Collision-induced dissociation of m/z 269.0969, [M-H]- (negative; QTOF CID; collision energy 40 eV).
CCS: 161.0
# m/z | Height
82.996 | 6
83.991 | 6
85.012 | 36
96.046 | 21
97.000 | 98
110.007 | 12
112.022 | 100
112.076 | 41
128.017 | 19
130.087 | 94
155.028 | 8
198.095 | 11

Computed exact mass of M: 270.1038. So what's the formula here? C12H18N2O3S. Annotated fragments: 130.087 C6H12NO2-, 112.022 C5H6NS-, 97.000 C4H3NS-. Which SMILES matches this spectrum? CC(C)(CCC(=O)O)NC(=O)CCc1cscn1. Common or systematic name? 4-methyl-4-[3-(1,3-thiazol-4-yl)propanamido]pentanoic acid.
